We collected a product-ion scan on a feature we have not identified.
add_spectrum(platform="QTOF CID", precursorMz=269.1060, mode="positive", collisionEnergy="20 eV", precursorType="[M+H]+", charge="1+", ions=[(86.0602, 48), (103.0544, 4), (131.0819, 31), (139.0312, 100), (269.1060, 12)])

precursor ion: C13H18ClN2O2+
formula: C13H17ClN2O2
smiles: CC(NC(=O)C1CC(O)CN1)c1ccc(Cl)cc1
name: N-[1-(4-chlorophenyl)ethyl]-4-hydroxypyrrolidine-2-carboxamide
